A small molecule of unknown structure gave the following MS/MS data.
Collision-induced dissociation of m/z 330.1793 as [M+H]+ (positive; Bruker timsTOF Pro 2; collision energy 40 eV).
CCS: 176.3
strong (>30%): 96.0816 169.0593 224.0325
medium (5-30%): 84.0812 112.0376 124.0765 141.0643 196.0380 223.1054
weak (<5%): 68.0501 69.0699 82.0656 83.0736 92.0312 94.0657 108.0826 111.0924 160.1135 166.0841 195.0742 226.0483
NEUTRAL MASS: 329.1715
PRECURSOR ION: C16H23F3N3O+
FRAGMENTS: 223.1054 C9H14F3N2O+, 169.0593 C5H8F3N2O+, 124.0765 C7H10NO+, 112.0376 C3H5F3N+, 96.0816 C6H10N+
DIAGNOSTIC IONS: 84.0812 = tetrahydropyridinium (piperidine type)
FORMULA: C16H22F3N3O
RDBE: 6
GROUPS: amide; tertiary amine; aniline nitrogen; benzene ring; piperidine; trifluoromethyl
SMILES: Cc1ccc(NC2CCN(CC(=O)NCC(F)(F)F)CC2)cc1
